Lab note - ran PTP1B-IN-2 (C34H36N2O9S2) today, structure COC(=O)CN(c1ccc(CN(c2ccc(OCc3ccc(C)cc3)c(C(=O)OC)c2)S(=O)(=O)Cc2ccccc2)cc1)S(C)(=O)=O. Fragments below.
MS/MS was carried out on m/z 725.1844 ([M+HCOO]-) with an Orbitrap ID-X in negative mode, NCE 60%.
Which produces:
44.998	2
63.962	100
78.985	29
